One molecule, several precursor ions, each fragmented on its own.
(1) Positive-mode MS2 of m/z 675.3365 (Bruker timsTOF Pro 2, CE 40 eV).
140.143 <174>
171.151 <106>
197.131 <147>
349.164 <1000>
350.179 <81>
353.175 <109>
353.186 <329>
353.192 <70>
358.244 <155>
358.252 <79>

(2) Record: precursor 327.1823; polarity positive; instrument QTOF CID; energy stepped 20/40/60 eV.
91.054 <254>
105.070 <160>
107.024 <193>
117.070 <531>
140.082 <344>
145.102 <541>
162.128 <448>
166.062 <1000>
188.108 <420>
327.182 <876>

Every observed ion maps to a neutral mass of 326.1736 from 675.3365 as [2M+Na]+; 326.1750 from 327.1823 as [M+H]+.
Question: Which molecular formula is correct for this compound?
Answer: C18H22N4O2
Question: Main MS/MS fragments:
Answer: from the [M+H]+ precursor, 188.108 C12H14NO+, 166.062 C7H8N3O2+, 162.128 C11H16N+, 145.102 C11H13+, 117.070 C9H9+
Question: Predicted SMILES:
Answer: C(=O)(Nc1cc(COC)ncn1)N1CCc2ccccc2C1CC
